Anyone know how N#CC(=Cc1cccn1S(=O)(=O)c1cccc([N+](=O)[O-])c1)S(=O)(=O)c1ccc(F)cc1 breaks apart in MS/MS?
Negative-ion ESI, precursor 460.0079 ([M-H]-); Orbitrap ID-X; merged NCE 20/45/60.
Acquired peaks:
460.0065 (100) 158.9920 (23) 300.0073 (23) 95.0299 (8) 236.0460 (4) 209.0514 (4) 273.0128 (4) 413.0058 (3)
